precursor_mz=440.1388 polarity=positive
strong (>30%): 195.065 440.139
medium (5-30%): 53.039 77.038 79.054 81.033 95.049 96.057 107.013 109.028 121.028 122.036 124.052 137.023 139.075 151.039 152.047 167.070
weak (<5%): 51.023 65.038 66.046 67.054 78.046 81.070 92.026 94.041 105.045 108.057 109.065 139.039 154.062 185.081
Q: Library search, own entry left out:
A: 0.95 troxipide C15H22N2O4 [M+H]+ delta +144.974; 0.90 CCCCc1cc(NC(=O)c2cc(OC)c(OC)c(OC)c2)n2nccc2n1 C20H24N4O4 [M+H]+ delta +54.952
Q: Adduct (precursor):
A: [M+H]+
Q: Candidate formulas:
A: C21H21N5O4S (+0.2 ppm), C29H17N3O2 (-1.3 ppm), C16H21F4N5O3S (+3.2 ppm); 112 CHNOPSFCl formulas within 5 ppm
Q: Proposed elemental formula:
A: C21H21N5O4S
Q: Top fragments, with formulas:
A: 195.065 C10H11O4+; 167.070 C9H11O3+; 152.047 C8H8O3+
Q: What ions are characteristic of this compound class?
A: 77.038 = phenyl
Q: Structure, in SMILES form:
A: COc1cc(C(=O)Nc2ccc(-c3nn4c(C)nnc4s3)cc2C)cc(OC)c1OC
Q: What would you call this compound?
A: 3,4,5-trimethoxy-N-[2-methyl-4-(3-methyl[1,2,4]triazolo[3,4-b][1,3,4]thiadiazol-6-yl)phenyl]benzamide
Q: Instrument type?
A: Orbitrap ID-X, MSn scans merged into one pseudo-MS2
Q: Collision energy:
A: NCE 20/40/45/60 merged
